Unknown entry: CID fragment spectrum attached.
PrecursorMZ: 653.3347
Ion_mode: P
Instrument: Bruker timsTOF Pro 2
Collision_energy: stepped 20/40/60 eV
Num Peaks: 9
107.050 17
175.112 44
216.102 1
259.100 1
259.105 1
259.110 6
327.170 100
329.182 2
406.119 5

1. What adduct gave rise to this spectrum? [2M+H]+
2. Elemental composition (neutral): C19H22N2O3
3. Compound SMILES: Cc1cc(=O)c(C(=O)NCc2cccc(OC3CCCC3)c2)c[nH]1
